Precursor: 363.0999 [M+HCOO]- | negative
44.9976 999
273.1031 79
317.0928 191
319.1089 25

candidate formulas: C16H15FN2O4 (+0.4 ppm), C17H19O4P (-1.3 ppm), C12H20ClN4O2P (+1.4 ppm), C11H19ClN6OS (-4.0 ppm); 35 CHNOPSFCl formulas within 5 ppm
formula: C16H15FN2O4
class: Organoheterocyclic compounds > Quinolines and derivatives > Quinoline carboxylic acids
smiles: CC1COc2c(C3(N)CC3)c(F)cc3c(=O)c(C(=O)O)cn1c23
name: Pazufloxacin
instrument: Orbitrap ID-X
collision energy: NCE 15
